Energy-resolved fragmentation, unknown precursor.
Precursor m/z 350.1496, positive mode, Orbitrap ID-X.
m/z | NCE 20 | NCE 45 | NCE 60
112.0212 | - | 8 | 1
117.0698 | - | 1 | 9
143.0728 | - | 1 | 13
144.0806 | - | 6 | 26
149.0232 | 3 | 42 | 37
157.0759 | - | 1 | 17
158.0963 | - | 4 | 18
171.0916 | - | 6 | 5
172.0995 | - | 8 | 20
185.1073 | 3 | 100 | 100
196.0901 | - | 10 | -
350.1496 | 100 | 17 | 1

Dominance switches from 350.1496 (C20H20N3O3+) to 185.1073 (C12H13N2+) across the collision energy range.
Adduct	[M+H]+
Fragments	185.1073 C12H13N2+; 172.0995 C11H12N2+; 157.0759 C10H9N2+; 149.0232 C8H5O3+
Formula	C20H19N3O3
Smiles	Cn1nccc1-c1ccc(CCNC(=O)c2ccc3c(c2)OCO3)cc1
